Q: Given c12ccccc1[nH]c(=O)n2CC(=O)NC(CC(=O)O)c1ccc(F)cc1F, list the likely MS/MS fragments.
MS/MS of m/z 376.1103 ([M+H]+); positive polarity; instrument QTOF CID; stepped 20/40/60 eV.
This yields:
> 30 %: 147.0560 / 143.0308 / 167.0309 [C9H5F2O+] / 175.0510 / 119.0609 [C7H7N2+]. 5–30 %: 142.0470 [C7H6F2N+] / 192.0777 / 115.0359 [C6H5F2+] / 139.0359 [C8H5F2+] / 316.0896 [C16H12F2N3O2+] / 376.1106 [C18H16F2N3O4+]. ≤ 5 %: 119.0295 [C8H4F+] / 358.1002 [C18H14F2N3O3+] / 185.0418 [C9H7F2O2+] / 174.0669 / 95.0291 [C6H4F+] / 202.0676 [C9H10F2NO2+].
Ion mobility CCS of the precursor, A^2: 185.7
